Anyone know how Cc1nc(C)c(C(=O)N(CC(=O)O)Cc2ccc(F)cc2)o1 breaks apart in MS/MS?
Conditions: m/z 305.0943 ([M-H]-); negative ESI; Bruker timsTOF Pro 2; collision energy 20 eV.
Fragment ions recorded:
big peaks | 96.0446 [C5H6NO-], 164.0516 [C9H7FNO-], 220.0773, 243.0930 [C14H12FN2O-], 305.0938 [C15H14FN2O4-]
mid-size peaks | 109.0454 [C7H6F-], 163.0561, 201.0830 [C12H10FN2-], 202.0670, 246.0802, 261.1034 [C14H14FN2O2-]
